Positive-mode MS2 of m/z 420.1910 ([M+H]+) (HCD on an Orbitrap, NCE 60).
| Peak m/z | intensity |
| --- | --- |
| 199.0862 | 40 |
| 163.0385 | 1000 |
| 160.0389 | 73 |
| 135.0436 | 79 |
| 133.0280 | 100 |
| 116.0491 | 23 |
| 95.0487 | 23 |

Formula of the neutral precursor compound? C24H25N3O4. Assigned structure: COC(=O)c1ccccc1C(=O)N1CCCC(Cc2nc(-c3ccccc3C)no2)C1.
